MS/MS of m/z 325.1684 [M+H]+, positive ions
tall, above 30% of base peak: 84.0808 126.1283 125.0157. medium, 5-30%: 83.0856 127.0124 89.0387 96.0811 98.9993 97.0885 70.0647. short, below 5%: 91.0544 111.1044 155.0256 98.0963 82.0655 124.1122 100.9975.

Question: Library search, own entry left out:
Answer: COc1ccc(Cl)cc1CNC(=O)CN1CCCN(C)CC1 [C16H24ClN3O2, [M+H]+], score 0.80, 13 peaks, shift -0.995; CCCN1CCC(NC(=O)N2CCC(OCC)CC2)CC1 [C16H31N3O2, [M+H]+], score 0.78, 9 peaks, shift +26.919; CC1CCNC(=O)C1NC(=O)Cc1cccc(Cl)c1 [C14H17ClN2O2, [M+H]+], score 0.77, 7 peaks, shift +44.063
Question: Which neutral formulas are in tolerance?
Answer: C17H25ClN2O2 (+2.1 ppm), C16H25N2O3P (+2.6 ppm), C23H20N2 (-4.7 ppm); 33 CHNOPSFCl formulas within 10 ppm
Question: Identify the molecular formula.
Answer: C17H25ClN2O2
Question: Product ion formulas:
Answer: 126.1283 C8H16N+; 125.0157 C7H6Cl+; 89.0387 C7H5+; 84.0808 C5H10N+; 83.0856 C6H11+
Question: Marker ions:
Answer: 125.0157 = chlorobenzyl; 91.0544 = benzyl/tropylium; 84.0808 = tetrahydropyridinium (piperidine type)
Question: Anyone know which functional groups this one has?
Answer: amide; methoxy; tertiary amine; benzene ring; piperidine; aryl chloride
Question: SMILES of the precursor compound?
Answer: COc1ccc(Cl)cc1CNC(=O)CN1CCC(C)C(C)C1
Question: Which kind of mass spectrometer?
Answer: Bruker timsTOF Pro 2
Question: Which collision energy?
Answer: 60 eV
Question: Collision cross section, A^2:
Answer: 184.4
